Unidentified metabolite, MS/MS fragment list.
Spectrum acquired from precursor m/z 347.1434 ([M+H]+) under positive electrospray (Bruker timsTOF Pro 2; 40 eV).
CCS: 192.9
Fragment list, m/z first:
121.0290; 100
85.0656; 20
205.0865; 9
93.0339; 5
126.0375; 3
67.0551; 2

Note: [M+H]+ assumed; M = 347.1434 - 1.0073 = 346.1361 Da.
79 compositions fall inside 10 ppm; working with C18H22N2O3S (+2.9 ppm; RDBE 9).
Fragments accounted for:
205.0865 C12H13O3+, loss of C6H10N2S
121.0290 C7H5O2+, loss of C11H18N2OS
93.0339 C6H5O+, loss of C12H18N2O2S
85.0656 C5H9O+, loss of C13H14N2O2S
Substructure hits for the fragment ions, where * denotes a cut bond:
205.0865 *C(=O)c1ccc(OCC2CCCO2)cc1
121.0290 *Oc1ccc(C(*)=O)cc1
93.0339 *Oc1ccc(*)cc1
85.0656 *CC1CCCO1
Conclusion: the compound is O=C(NCc1ncc(CC)s1)c1ccc(OCC2CCCO2)cc1, formula C18H22N2O3S.
